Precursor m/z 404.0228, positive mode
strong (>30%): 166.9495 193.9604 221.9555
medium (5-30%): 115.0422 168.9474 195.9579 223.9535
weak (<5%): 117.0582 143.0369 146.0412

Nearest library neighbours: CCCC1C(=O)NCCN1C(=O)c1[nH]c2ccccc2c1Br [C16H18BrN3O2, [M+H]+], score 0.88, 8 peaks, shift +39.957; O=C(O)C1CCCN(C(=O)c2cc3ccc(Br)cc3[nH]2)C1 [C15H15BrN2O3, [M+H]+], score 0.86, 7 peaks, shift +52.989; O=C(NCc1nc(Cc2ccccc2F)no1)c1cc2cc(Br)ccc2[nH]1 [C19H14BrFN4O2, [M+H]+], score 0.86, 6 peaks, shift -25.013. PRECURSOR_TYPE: [M+H]+. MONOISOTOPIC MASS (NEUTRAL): 403.0143. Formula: C15H13BrF3N3O2. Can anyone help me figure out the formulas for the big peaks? 193.9604 C8H5BrN+, 143.0369 C9H5NO+, 117.0582 C5H8FNO+, 115.0422 C8H5N+. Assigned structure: O=C(NC1CCN(CC(F)(F)F)C1=O)c1[nH]c2ccccc2c1Br. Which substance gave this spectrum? 3-bromo-N-[2-oxo-1-(2,2,2-trifluoroethyl)pyrrolidin-3-yl]-1H-indole-2-carboxamide. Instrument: Bruker timsTOF Pro 2. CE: 60 eV. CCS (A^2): 177.7.
